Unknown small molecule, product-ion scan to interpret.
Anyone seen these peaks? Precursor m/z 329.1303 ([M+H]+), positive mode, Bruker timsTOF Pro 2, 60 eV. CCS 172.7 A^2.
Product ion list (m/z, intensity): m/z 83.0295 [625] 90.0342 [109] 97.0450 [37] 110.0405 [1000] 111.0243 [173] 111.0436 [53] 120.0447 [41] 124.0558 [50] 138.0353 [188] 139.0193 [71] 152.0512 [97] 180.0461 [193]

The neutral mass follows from [M+H]+ as 329.1303 - 1.0073 = 328.1230 Da.
59 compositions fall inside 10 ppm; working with C18H17FN2O3 (+2.1 ppm; RDBE 11).
Going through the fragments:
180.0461 C9H7FNO2+, loss of C9H11NO
152.0512 C8H7FNO+, loss of C10H11NO2
138.0353 C7H5FNO+, loss of C11H13NO2
124.0558 C7H7FN+, loss of C11H11NO3
120.0447 C7H6NO+, loss of C11H12FNO2
110.0405 C6H5FN+, loss of C12H13NO3
97.0450 C6H6F+, loss of C12H12N2O3
90.0342 C6H4N+, loss of C12H14FNO3
Verdict: CC(=O)Nc1ccc(F)c(C(=O)N2c3ccccc3OCC2C)c1 (formula C18H17FN2O3).
